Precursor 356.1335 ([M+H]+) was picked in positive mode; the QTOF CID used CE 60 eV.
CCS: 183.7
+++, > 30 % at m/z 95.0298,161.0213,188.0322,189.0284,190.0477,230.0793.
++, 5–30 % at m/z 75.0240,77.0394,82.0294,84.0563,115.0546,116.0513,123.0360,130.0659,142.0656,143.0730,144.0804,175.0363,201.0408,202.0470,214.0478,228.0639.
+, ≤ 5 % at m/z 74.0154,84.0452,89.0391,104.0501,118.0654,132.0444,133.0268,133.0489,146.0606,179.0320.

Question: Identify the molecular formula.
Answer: C15H16F3N5O2
Question: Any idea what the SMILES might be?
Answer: Cn1nncc1C(=O)NC1CCN(c2cccc(OC(F)(F)F)c2)C1
